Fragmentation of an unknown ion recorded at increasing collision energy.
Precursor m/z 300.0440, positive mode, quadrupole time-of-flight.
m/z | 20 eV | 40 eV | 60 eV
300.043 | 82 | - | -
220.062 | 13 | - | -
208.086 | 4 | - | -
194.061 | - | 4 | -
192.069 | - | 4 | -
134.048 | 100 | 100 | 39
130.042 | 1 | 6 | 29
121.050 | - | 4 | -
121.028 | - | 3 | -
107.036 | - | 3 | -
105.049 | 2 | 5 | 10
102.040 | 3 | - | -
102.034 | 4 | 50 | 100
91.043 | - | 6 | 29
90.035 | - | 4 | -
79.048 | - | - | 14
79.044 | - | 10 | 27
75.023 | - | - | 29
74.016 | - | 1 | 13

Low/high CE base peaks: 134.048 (C7H6N2O+) / 102.034 (C7H4N+).
adduct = [M+H]+
formula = C14H9N3O3S
smiles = N#Cc1cccc(S(=O)(=O)Nc2noc3ccccc23)c1
